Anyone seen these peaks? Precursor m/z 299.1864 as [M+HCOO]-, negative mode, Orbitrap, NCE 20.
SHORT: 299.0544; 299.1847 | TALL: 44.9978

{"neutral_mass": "254.1882", "candidate_formulas": "C15H26O3 (0.0 ppm)", "formula": "C15H26O3", "rdbe": "3"}
